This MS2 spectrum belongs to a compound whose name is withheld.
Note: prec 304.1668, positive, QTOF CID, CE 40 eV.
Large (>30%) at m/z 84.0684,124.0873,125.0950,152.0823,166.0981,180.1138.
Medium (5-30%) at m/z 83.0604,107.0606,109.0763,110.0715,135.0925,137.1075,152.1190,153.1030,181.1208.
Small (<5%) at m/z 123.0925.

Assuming [M+H]+, what neutral mass results? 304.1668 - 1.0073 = 303.1595 Da.
formula_candidates=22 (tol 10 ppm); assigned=C16H21N3O3; error=+4.1 ppm; rdbe=8
Assigned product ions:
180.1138 C9H14N3O+, loss of C7H8O2
166.0981 C8H12N3O+, loss of C8H10O2
152.1190 C8H14N3+, loss of C8H8O3
152.0823 C7H10N3O+, loss of C9H12O2
125.0950 C8H13O+, loss of C8H9N3O2
124.0873 C6H10N3+, loss of C10H12O3
110.0715 C5H8N3+, loss of C11H14O3
Record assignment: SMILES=COc1ccc(OC(C)C(=O)Nc2c(C)nn(C)c2C)cc1; formula=C16H21N3O3
